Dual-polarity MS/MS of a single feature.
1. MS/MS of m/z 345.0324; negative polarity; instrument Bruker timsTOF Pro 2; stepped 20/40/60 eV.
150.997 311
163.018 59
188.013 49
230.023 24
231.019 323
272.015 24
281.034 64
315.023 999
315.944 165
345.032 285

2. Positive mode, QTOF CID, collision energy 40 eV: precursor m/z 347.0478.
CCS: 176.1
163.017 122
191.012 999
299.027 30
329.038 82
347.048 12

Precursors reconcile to 346.0397 from 345.0324 as [M-H]-, 346.0405 from 347.0478 as [M+H]+.
Q: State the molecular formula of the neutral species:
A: C14H10F4N2O2S
Q: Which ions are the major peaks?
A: from the [M-H]- precursor, 315.023 C13H7F4N2OS-, 188.013 C8H2F4N-, 163.018 C7H3F4-, 150.997 C6H3N2OS-
Q: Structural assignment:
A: C1COCc2sc(NC(=O)c3ccc(F)c(C(F)(F)F)c3)nc21
Q: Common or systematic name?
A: 4-fluoro-N-{4H,6H,7H-pyrano[4,3-d][1,3]thiazol-2-yl}-3-(trifluoromethyl)benzamide
